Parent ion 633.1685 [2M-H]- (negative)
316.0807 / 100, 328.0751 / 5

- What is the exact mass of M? 317.0875
- Molecular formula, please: C14H14F3NO4
- Any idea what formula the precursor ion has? C28H27F6N2O8-
- Which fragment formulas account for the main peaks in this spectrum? 316.0807 C14H13F3NO4-
- Identify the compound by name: 1-{2-[4-(trifluoromethoxy)phenyl]acetyl}pyrrolidine-3-carboxylic acid
- Predicted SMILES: FC(F)(F)Oc1ccc(CC(=O)N2CCC(C(=O)O)C2)cc1
- Instrument: Bruker timsTOF Pro 2
- Energy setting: 20 eV
- CCS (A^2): 236.2
